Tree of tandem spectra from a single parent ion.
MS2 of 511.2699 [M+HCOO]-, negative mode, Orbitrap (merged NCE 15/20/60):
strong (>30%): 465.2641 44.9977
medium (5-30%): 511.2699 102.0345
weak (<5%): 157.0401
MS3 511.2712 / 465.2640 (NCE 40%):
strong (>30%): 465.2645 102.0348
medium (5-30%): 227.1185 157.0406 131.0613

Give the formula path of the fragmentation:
C31H35N4O3-, minus CH2O2 gives C30H33N4O-
Q: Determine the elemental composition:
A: C30H34N4O
Q: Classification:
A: Piperazines
Q: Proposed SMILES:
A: N#Cc1ccc(CNC(=O)CCCCCN2CCN(c3ccccc3-c3ccccc3)CC2)cc1
Q: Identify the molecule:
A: 4-(1,1'-Biphenyl)-2-yl-N-((4-cyanophenyl)methyl)-1-piperazinehexanamide
